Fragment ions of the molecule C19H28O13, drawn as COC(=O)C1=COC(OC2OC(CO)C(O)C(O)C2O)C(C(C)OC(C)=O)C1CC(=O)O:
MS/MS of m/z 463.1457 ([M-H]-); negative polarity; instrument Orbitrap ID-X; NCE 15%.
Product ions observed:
mz,intensity,formula
59.0134,695,C2H3O2-
89.0240,394,C3H5O3-
179.0555,731,C6H11O6-
241.0707,999,C11H13O6-
